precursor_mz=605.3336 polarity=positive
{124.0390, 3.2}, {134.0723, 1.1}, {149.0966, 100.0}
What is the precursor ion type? [2M+H]+
MolecularFormula: C17H22N2O3
Annotated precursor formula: C34H45N4O6+
Annotate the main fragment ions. 149.0966 C10H13O+, 124.0390 C6H6NO2+
Ring/double-bond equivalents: 8
Canonical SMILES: COc1c(C)cc(CN(C)C(=O)c2c(C)noc2C)cc1C
MS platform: Bruker timsTOF Pro 2
Energy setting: 60 eV
Collision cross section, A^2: 245.5
